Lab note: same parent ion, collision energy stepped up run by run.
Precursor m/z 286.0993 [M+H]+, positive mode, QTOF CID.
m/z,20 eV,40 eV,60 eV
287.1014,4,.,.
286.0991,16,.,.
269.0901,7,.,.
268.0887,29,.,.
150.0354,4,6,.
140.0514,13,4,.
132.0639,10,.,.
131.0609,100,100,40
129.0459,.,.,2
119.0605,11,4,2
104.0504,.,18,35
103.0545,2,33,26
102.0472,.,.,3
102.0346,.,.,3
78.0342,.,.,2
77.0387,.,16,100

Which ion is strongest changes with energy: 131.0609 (C8H7N2+) at the low end, 77.0387 (C6H5+) at the high end.
Question: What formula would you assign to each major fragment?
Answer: 268.0887 C15H11FN3O+, 140.0514 C7H7FNO+, 131.0609 C8H7N2+, 119.0605 C7H7N2+, 77.0387 C6H5+
Question: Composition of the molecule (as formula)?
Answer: C15H12FN3O2
Question: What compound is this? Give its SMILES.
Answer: O=C(Cn1ncc2ccccc21)Nc1c(O)cccc1F
